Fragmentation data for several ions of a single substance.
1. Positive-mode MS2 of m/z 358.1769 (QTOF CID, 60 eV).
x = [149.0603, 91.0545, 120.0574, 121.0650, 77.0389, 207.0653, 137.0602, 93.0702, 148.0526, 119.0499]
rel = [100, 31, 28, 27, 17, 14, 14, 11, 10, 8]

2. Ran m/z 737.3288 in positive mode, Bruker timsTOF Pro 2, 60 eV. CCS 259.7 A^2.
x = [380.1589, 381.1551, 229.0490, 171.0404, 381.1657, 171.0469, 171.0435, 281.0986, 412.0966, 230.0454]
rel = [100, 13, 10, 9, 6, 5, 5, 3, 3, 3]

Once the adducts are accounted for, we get 357.1696 from 358.1769 as [M+H]+; 357.1698 from 737.3288 as [2M+Na]+.
{"formula": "C19H23N3O4", "fragments": "from the [2M+Na]+ precursor, 380.1589 C19H23N3NaO4+, 229.0490 C13H9O4+, 171.0435 C11H7O2+", "smiles": "Cc1cc(C(=O)N2CCCC(n3cccn3)C2)cc(C)c1OCC(=O)O"}
